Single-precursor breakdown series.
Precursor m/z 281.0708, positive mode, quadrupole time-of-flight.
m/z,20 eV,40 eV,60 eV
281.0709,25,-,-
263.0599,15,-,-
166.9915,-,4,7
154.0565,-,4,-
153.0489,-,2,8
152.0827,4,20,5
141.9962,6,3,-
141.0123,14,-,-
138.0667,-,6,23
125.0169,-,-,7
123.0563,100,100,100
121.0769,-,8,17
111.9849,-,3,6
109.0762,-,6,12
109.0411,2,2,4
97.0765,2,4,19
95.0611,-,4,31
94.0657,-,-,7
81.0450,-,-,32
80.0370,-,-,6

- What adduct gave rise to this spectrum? [M+H]+
- Label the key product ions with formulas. 263.0599 C11H11N4O2S+; 152.0827 C7H10N3O+; 141.0123 C5H5N2OS+; 138.0667 C6H8N3O+; 123.0563 C6H7N2O+; 97.0765 C5H9N2+; 95.0611 C5H7N2+; 81.0450 C4H5N2+
- Assigned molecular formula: C11H12N4O3S
- Any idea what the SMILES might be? Cc1cc(C(=O)NCc2nc(C(=O)O)cs2)n(C)n1
